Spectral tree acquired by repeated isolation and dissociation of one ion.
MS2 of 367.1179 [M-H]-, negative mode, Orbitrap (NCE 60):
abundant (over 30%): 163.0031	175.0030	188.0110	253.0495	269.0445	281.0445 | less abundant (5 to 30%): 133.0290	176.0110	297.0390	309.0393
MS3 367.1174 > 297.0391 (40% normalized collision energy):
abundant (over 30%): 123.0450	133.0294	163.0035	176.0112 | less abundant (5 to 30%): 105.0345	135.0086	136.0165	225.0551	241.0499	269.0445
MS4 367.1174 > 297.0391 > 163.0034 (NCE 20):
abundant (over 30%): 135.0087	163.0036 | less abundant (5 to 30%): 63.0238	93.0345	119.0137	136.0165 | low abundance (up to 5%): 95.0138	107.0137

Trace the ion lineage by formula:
C21H19O6- -(C5H10)-> C16H9O6- -(C8H6O2)-> C8H3O4-
Determine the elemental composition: C21H20O6. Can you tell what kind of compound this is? Phenylpropanoids and polyketides > Flavonoids > Flavones. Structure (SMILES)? COc1ccc(-c2oc3c(CC=C(C)C)c(O)cc(O)c3c(=O)c2O)cc1. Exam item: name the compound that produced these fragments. Icaritin. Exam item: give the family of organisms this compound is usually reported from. Berberidaceae.
